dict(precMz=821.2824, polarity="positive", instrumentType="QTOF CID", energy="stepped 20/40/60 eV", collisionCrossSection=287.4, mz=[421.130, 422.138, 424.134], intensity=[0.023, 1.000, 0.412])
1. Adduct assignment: [2M+Na]+
2. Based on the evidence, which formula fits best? C20H22ClN5O2
